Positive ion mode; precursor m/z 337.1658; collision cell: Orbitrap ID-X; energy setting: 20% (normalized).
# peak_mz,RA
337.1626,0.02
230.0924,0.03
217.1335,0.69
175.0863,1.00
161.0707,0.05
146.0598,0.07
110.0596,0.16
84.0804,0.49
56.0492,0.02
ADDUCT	[M+H]+
NEUTRAL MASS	336.1586
FORMULA	C19H20N4O2
RDBE	12
SMILES	Cc1cccc(NC(=O)N2CCC(Oc3ncccc3C#N)CC2)c1
